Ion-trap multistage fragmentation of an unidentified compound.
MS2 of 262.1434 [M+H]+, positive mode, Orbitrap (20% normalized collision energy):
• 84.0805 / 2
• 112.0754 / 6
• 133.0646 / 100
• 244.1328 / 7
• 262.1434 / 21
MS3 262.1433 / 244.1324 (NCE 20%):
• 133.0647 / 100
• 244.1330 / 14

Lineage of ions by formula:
C15H20NO3+, minus H2O gives C15H18NO2+
Formula	C15H19NO3
Smiles	Cc1cc(C)cc(C(=O)N2CCCC(C(=O)O)C2)c1
